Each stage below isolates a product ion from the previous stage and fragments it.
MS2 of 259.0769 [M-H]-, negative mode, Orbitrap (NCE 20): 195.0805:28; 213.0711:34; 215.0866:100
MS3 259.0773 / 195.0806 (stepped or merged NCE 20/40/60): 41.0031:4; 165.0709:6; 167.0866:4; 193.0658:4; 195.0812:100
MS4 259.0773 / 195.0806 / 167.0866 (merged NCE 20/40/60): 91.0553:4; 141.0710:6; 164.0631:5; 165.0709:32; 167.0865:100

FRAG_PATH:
C15H12FO3-, minus CHFO2 gives C14H11O-, minus CO gives C13H11-
Q: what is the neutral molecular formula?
C15H13FO3
Proposed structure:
CC(O)(C(=O)O)c1ccc(-c2ccccc2)c(F)c1
